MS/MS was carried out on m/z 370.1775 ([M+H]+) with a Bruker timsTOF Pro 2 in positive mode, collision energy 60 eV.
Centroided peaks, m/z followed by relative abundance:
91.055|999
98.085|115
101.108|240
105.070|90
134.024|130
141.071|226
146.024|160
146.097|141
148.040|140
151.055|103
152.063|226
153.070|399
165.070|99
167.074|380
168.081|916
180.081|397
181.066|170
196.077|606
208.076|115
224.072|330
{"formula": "C20H23N3O4", "groups": "carboxylic acid, amide, phenol, tertiary amine, benzene ring, piperazine", "smiles": "CN1CCN(C(C(=O)Nc2ccc(O)c(C(=O)O)c2)c2ccccc2)CC1"}
